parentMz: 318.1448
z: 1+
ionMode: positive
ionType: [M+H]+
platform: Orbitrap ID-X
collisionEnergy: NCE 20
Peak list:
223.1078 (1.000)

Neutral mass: 317.1376
Formula, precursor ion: C16H20N3O4+
MS2 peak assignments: 223.1078 C11H15N2O3+
Identify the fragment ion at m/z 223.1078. C11H15N2O3+
The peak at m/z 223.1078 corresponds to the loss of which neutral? C5H5NO
Best-fit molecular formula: C16H19N3O4
Anyone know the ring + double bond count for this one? 9
Functional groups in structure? amide; methoxy; pyridine; pyrrolidine
SMILES: COC1CC(COc2cccnc2)N(C(=O)c2cc(C)on2)C1
Annotated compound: 3-{[(2S,4R)-4-methoxy-1-(5-methyl-1,2-oxazole-3-carbonyl)pyrrolidin-2-yl]methoxy}pyridine
